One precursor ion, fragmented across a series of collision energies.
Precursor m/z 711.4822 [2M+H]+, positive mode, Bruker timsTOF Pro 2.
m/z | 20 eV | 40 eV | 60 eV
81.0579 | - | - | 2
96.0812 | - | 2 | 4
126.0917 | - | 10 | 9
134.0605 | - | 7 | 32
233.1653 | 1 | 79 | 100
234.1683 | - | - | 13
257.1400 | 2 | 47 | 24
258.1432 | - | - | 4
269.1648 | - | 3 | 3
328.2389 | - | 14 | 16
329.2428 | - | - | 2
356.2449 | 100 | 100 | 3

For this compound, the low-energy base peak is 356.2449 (C20H30N5O+) and the high-energy base peak is 233.1653 (C14H21N2O+).
1. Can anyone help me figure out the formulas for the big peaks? 356.2449 C20H30N5O+; 257.1400 C14H17N4O+; 233.1653 C14H21N2O+; 134.0605 C8H8NO+
2. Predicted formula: C20H29N5O
3. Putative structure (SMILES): Cc1cc(C(=O)N2CCC(C)CC2)ccc1NCc1cn(C(C)C)nn1
4. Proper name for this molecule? 2-methyl-4-(4-methylpiperidine-1-carbonyl)-N-{[1-(propan-2-yl)-1H-1,2,3-triazol-4-yl]methyl}aniline
